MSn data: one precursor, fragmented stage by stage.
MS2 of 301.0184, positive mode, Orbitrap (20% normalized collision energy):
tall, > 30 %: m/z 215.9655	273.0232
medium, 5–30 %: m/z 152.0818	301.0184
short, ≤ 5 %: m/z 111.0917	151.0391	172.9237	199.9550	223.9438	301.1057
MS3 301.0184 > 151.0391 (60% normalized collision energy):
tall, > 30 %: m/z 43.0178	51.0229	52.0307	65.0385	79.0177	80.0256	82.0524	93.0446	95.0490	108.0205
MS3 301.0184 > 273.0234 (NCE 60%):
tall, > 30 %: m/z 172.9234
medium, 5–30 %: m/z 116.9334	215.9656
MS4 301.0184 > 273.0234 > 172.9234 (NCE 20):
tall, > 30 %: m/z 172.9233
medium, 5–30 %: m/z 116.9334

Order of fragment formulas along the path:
C11H14BrN2O3+ -(CO)-> C10H14BrN2O2+ -(C5H12N2)-> C5H2BrO2+
Give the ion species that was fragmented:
[M+H]+
Which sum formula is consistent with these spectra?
C11H13BrN2O3
Top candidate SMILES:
CCC1C(=O)NCCN1C(=O)c1ccc(Br)o1
